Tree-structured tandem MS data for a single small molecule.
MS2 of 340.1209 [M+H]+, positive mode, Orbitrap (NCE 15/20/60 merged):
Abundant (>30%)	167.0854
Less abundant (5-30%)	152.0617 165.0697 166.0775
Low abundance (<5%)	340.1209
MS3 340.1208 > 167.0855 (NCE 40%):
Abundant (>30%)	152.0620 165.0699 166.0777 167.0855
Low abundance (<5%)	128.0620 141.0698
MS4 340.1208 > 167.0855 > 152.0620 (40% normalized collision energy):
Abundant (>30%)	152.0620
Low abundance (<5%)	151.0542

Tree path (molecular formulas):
C19H19ClN3O+ -(C6H8ClN3O)-> C13H11+ -(CH3)-> C12H8+
{"formula": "C19H18ClN3O", "smiles": "Cc1c(Cl)c(C(=O)NC(c2ccccc2)c2ccccc2)nn1C"}
